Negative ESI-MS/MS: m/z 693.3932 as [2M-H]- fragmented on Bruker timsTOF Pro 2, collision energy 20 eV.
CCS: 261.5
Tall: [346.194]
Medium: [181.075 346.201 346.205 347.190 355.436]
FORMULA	C19H26FN3O2
